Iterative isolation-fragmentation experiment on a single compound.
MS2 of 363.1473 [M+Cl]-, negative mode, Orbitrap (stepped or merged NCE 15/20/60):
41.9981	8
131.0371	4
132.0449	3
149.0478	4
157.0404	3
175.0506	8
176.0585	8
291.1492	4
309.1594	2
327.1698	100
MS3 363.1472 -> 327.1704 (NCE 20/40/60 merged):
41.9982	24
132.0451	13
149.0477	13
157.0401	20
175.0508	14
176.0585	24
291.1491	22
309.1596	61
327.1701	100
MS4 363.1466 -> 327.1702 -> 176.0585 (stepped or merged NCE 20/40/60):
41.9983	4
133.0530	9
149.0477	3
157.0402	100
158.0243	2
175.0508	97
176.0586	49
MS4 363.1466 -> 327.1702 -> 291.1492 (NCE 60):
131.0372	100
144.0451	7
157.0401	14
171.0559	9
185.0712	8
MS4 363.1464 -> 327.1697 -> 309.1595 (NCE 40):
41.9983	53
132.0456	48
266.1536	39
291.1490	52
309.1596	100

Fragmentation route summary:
C19H24ClN2O3- -(ClH)-> C19H23N2O3- -(C10H15O)-> C9H8N2O2-
C19H24ClN2O3- -(ClH)-> C19H23N2O3- -(H4O2)-> C19H19N2O-
C19H24ClN2O3- -(ClH)-> C19H23N2O3- -(H2O)-> C19H21N2O2-
{"formula": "C19H24N2O3", "class": "Benzoic acids and derivatives", "smiles": "CC(CCc1ccccc1)NCC(O)c1ccc(O)c(C(N)=O)c1", "name": "labetalol"}
